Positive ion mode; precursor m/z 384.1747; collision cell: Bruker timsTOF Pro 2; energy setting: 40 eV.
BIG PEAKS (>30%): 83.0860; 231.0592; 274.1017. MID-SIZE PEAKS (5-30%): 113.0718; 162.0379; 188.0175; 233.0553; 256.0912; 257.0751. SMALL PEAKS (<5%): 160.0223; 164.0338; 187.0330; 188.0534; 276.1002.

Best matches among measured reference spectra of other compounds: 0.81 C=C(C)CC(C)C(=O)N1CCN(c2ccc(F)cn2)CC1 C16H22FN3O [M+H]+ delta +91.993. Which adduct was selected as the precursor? [M+H]+. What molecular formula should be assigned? C21H25N3O2S. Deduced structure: O=C(c1nc(-c2ccccc2)cs1)N1CCN(C(=O)C2CCCCC2)CC1.
